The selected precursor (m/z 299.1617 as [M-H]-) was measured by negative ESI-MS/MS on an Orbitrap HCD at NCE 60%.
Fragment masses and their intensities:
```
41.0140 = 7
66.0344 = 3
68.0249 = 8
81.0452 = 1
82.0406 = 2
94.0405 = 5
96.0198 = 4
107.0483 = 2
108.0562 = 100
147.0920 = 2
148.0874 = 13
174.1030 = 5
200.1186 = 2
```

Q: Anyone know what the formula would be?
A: C15H20N6O
Q: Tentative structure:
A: Cc1cc(NCC2CCC(c3ncn[nH]3)O2)nc(C2CC2)n1
